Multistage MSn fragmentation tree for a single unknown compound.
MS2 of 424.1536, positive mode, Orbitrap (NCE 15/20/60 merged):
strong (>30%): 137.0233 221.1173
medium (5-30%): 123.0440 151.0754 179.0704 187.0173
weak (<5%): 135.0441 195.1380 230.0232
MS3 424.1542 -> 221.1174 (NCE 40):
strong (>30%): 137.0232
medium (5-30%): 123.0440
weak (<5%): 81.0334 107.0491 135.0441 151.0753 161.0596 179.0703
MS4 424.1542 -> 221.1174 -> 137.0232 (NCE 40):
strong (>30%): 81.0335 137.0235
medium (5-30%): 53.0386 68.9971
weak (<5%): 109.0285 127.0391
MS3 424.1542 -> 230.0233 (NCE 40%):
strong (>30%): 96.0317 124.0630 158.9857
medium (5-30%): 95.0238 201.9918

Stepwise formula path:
C19H26N3O6S+ -(C6H9N3O3S)-> C13H17O3+
C19H26N3O6S+ -(C12H18O2)-> C7H8N3O4S+
ADDUCT: [M+H]+
FORMULA: C19H25N3O6S
SMILES: c1(S(=O)(=O)NC(=O)c2ccc(OCCC)cc2OCCC)cnn2c1OCCC2
